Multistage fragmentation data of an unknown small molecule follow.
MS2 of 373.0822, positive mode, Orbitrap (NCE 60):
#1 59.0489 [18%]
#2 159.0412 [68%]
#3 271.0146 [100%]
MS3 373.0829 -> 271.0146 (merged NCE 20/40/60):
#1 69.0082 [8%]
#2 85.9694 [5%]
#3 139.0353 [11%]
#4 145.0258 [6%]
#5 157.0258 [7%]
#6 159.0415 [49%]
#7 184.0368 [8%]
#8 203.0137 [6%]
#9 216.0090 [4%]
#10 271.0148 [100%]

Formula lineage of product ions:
C16H16F3N2O3S+ -(C5H10O2)-> C11H6F3N2OS+
ADDUCT: [M+H]+
FORMULA: C16H15F3N2O3S
SMILES: Cc1sc(NC(=O)C(CC)C(=O)OC)nc1-c1c(F)cc(F)cc1F
